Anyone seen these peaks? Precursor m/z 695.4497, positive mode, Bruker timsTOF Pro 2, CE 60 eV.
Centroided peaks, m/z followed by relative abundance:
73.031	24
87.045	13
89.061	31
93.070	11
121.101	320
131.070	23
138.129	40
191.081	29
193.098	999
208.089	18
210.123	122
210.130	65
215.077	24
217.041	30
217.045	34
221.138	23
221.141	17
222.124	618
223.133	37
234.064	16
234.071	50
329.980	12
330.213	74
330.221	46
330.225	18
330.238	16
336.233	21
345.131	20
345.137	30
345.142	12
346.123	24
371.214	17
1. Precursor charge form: [2M+H]+
2. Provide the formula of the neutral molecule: C19H29N3O3
3. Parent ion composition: C38H59N6O6+
4. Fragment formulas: 222.124 C11H16N3O2+; 210.123 C10H16N3O2+; 193.098 C10H13N2O2+; 138.129 C9H16N+; 121.101 C9H13+
5. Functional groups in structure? amide; alcohol; piperidine; pyrimidine
6. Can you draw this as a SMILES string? Cc1nc(C(C)(C)C)[nH]c(=O)c1C(=O)N1CCC2(O)CCCCC2C1
